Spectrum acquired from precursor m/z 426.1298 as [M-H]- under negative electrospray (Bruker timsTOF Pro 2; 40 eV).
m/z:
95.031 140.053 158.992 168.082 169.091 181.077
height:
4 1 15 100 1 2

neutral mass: 427.1366
formula: C22H22FN3O3S
fragments: 168.082 C12H10N-; 158.992 C6H4FO2S-; 95.031 C6H4F-
smiles: CN(CC(=O)N1CC=C(c2c[nH]c3ccccc23)CC1)S(=O)(=O)c1ccc(F)cc1
